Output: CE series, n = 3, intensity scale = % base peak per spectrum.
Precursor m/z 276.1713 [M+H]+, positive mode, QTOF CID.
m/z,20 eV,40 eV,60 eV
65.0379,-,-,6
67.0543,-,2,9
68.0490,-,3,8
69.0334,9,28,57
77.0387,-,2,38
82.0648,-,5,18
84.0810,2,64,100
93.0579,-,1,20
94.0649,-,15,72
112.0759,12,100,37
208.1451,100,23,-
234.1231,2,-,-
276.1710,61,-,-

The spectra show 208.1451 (C11H18N3O+) as the strongest signal at low energy, with 84.0810 (C5H10N+) taking its place at high energy.
1. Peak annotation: 208.1451 C11H18N3O+, 112.0759 C6H10NO+, 94.0649 C6H8N+, 93.0579 C6H7N+, 84.0810 C5H10N+, 82.0648 C5H8N+, 69.0334 C4H5O+
2. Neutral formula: C15H21N3O2
3. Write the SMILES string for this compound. O=C(C1CC1)N1CCC(c2nc(C3CCC3)no2)CC1
